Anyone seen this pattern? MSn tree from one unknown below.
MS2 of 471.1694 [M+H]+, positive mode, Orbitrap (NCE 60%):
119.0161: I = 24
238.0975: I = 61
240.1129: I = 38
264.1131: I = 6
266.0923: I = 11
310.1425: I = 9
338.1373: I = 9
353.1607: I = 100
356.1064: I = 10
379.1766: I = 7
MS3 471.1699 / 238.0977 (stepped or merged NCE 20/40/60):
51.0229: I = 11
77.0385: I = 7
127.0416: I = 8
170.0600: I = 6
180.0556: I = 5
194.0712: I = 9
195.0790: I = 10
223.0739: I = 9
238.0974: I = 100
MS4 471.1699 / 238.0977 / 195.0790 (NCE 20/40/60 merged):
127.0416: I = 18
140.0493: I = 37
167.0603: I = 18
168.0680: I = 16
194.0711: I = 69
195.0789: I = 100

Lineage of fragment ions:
C23H27N4O5S+, minus C9H15NO4S gives C14H12N3O+
{"formula": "C23H26N4O5S", "smiles": "C1CS(=O)(=O)CC1n1nc(C)c2c(C(=O)N3CCOCC3)cc(-c3ccc(OC)cc3)nc21"}
